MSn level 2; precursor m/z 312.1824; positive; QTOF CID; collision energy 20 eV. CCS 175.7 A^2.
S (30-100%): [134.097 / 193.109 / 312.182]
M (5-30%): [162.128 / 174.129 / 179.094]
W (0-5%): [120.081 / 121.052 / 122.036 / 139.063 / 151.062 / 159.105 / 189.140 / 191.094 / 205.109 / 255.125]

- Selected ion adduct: [M+H]+
- Candidate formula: C17H21N5O
- Give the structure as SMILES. CCC1CN(C)c2ccccc2CN1C(=O)c1nccnc1N
